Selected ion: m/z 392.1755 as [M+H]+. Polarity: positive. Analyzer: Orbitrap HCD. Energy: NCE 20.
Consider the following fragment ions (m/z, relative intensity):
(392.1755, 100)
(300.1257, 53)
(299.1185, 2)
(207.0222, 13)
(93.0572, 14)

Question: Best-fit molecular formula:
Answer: C26H21N3O
Question: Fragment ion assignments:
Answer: 300.1257 C20H16N2O+; 93.0572 C6H7N+
Question: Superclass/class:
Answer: Indoles and derivatives
Question: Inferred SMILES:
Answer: O=C1N(c2ccccc2)c2ccccc2C1(Cc1ccncc1)Cc1ccncc1
Question: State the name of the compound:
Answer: Linopirdine
